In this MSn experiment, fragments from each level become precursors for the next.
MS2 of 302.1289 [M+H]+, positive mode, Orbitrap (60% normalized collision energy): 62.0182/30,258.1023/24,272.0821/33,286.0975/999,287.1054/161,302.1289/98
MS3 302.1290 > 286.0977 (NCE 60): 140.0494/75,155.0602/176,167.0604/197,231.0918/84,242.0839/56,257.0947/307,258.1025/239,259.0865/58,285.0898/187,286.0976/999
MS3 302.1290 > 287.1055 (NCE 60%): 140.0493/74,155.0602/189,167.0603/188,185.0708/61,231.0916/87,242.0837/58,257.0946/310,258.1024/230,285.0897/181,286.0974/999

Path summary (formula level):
C19H16N3O+ -(CH4)-> C18H12N3O+
C19H16N3O+ -(CH3)-> C18H13N3O+
Which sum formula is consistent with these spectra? C19H15N3O
Biosynthesis-based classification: Alkaloids > Tryptophan alkaloids
Name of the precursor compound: Dehydroevodiamine
Inferred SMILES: CN1C2=C3N=c4ccccc4=C3CCN2C(=O)c2ccccc21
